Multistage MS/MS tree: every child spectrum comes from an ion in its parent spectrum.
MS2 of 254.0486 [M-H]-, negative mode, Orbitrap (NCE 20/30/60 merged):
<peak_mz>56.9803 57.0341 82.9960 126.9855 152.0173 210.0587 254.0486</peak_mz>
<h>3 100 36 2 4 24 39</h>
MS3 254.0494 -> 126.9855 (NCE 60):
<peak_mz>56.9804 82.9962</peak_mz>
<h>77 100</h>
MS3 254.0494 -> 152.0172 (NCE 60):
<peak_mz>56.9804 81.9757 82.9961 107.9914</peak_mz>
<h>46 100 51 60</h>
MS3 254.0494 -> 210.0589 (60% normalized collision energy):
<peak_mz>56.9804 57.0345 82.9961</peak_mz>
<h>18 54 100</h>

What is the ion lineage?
C11H12NO4S- -(C4H6O3)-> C7H6NOS-
C11H12NO4S- -(CO2)-> C10H12NO2S-
FORMULA	C11H13NO4S
SMILES	O=C(O)CC1COCCN1C(=O)c1ccsc1
